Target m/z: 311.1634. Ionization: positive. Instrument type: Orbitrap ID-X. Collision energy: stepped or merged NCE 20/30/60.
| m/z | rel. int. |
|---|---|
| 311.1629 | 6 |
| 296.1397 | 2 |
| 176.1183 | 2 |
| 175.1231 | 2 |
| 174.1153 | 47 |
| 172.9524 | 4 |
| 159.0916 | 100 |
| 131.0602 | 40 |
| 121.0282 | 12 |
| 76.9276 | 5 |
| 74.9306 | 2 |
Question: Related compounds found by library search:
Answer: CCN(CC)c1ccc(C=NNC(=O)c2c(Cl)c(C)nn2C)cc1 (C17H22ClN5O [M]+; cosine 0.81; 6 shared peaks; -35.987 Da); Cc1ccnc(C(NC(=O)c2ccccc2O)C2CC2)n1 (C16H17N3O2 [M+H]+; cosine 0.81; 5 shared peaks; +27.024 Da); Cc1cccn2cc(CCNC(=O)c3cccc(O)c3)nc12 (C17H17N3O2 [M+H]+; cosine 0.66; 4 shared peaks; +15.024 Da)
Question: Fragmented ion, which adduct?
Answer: [M]+
Question: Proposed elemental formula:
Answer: C18H21N3O2
Question: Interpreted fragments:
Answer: 174.1153 C11H14N2+; 159.0916 C10H11N2+; 131.0602 C8H7N2+; 121.0282 C7H5O2+
Question: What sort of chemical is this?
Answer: Benzene and substituted derivatives / Benzoic acids and derivatives
Question: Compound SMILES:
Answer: CCN(CC)c1ccc(C=NNC(=O)c2ccc(O)cc2)cc1
